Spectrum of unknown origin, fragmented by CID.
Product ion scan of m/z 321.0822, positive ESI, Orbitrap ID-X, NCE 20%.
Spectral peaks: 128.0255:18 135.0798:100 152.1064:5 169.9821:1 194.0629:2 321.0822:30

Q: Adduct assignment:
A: [M+H]+
Q: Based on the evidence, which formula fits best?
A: C16H17ClN2OS
Q: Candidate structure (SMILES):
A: COc1ccc(CCNC(=S)Nc2cccc(Cl)c2)cc1
